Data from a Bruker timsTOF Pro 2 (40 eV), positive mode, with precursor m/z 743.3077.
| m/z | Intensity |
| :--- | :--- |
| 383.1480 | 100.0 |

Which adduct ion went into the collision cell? [2M+Na]+
Candidate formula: C21H20N4O2
